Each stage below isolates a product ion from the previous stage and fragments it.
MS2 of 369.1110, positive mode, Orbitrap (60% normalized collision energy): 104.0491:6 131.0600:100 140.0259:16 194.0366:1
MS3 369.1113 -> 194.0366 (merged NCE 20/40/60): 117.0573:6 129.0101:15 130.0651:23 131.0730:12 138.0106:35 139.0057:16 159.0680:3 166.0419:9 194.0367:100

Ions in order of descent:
C19H18ClN4O2+ -(C9H9N3O)-> C10H9ClNO+
Precursor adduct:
[M+H]+
What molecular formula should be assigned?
C19H17ClN4O2
Putative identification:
N-[(1H-1,3-benzodiazol-2-yl)methyl]-1-(4-chlorophenyl)-5-oxopyrrolidine-3-carboxamide
Connectivity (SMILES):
O=C(NCc1nc2ccccc2[nH]1)C1CC(=O)N(c2ccc(Cl)cc2)C1
